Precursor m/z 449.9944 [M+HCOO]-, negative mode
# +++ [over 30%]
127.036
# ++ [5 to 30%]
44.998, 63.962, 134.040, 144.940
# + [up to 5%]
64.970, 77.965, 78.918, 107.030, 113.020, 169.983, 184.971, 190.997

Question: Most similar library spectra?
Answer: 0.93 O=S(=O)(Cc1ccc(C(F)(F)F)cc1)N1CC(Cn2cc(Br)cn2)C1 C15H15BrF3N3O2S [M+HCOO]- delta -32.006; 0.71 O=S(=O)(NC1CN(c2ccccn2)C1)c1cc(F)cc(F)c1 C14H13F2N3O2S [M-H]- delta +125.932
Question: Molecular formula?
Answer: C14H14BrF2N3O2S
Question: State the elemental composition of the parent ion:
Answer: C15H15BrF2N3O4S-
Question: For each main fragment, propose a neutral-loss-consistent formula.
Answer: 63.962 O2S-
Question: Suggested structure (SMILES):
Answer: O=S(=O)(Cc1cc(F)ccc1F)N1CC(Cn2cc(Br)cn2)C1
Question: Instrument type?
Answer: Orbitrap ID-X
Question: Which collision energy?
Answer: NCE 60%
